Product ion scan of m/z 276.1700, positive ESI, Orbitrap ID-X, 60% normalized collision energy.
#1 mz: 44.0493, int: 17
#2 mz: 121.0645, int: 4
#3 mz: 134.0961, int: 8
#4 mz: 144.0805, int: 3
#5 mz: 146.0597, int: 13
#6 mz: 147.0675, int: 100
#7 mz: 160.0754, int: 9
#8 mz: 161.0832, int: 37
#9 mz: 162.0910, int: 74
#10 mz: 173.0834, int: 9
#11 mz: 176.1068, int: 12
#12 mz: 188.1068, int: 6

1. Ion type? [M+H]+
2. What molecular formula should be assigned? C15H21N3O2
3. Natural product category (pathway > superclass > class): Alkaloids; Tryptophan alkaloids; Pyrroloindole alkaloids
4. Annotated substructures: tertiary amine, aniline nitrogen, carbamate, benzene ring, pyrrolidine
5. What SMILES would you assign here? CNC(=O)Oc1ccc2c(c1)C1(C)CCN(C)C1N2C
6. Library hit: physostigmine
7. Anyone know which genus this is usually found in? Streptomyces
